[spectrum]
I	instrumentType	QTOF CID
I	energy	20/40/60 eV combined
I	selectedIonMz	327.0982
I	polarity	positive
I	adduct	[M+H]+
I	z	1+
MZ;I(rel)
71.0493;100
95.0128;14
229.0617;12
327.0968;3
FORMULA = C17H14N2O5
FRAGMENTS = 229.0617 C12H9N2O3+, 95.0128 C5H3O2+, 71.0493 C4H7O+
SMILES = O=C(Oc1cccc(-c2noc(C3CCCO3)n2)c1)c1ccoc1
